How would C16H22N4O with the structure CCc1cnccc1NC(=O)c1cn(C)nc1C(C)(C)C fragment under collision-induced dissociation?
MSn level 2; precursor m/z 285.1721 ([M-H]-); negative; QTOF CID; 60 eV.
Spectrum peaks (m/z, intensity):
#1 132.032 100
#2 121.077 33
#3 106.054 16
#4 117.046 6
#5 104.038 5
#6 107.039 4
#7 198.106 4
#8 168.059 3
#9 107.062 3
#10 226.135 2
#11 137.106 2
#12 145.039 2
#13 123.093 2
Ion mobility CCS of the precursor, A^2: 177.5
